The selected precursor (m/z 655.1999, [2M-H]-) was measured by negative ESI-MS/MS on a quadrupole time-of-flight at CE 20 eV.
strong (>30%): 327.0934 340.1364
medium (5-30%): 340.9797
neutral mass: 328.1028
formula: C13H20N4O2S2
rdbe: 6
